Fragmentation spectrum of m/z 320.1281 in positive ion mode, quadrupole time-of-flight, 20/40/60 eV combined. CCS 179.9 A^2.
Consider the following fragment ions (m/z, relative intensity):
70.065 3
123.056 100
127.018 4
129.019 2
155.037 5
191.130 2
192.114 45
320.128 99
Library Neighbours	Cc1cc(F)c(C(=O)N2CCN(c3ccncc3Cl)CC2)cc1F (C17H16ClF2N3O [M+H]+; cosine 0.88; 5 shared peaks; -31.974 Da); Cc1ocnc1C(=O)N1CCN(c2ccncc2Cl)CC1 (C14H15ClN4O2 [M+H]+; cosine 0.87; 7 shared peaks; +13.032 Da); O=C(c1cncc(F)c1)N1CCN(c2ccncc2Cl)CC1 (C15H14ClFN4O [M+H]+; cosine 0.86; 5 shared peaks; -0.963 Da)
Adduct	[M+H]+
Formula	C15H18ClN5O
Fragments	192.114 C10H14N3O+; 155.037 C7H8ClN2+; 123.056 C6H7N2O+
Smiles	Cc1cc(C(=O)N2CCN(c3ccncc3Cl)CC2)n(C)n1
